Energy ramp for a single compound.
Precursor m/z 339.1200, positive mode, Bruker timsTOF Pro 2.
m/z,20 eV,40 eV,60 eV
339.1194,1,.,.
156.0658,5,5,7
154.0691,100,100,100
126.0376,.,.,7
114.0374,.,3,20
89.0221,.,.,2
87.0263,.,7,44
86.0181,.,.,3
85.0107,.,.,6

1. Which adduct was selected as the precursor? [M+H]+
2. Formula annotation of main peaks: 154.0691 C8H12NS+, 114.0374 C5H8NS+
3. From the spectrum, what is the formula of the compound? C16H22N2O2S2
4. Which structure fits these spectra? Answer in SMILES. Cc1nc(C(C)(C)NS(=O)(=O)CCc2ccccc2)sc1C
